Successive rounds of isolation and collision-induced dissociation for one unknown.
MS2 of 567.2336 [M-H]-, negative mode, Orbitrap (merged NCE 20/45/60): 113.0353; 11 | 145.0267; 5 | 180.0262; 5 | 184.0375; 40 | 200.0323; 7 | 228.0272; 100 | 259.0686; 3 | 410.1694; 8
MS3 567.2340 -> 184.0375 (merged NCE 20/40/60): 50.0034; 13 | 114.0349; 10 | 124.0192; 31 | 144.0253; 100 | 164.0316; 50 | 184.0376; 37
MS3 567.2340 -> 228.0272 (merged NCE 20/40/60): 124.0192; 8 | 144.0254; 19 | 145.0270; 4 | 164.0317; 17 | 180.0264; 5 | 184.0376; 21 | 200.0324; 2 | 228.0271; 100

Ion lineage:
C29H30F3N6O3- -(C20H25N5O3)-> C9H5F3N-
Q: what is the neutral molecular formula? C29H31F3N6O3
Give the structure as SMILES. O=C(NCC(=O)N1CCC(NC2CCC(O)(c3ccc(-c4ncccn4)cn3)CC2)C1)c1cccc(C(F)(F)F)c1
